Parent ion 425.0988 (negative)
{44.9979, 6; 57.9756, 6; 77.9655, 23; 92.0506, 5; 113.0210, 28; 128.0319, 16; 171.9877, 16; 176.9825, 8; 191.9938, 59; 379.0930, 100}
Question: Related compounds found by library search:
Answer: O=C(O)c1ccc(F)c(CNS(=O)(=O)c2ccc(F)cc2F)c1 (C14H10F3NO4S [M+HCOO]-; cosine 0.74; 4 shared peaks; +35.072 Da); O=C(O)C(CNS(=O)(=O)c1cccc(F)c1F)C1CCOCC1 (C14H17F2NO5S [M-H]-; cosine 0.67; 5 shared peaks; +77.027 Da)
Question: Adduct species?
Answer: [M+HCOO]-
Question: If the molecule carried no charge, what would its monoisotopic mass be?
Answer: 380.1006
Question: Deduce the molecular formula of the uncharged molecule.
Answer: C18H18F2N2O3S
Question: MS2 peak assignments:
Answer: 379.0930 C18H17F2N2O3S-, 176.9825 C6H3F2O2S-, 171.9877 C6H3FNO2S-, 113.0210 C6H3F2-, 92.0506 C6H6N-, 77.9655 NO2S-, 57.9756 CNS-
Question: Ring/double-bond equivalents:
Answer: 10
Question: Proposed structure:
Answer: O=C(Nc1ccccc1)C1CCN(S(=O)(=O)c2cccc(F)c2F)CC1
Question: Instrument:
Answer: Orbitrap ID-X, MSn scans merged into one pseudo-MS2
Question: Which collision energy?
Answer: merged NCE 15/20/40/60
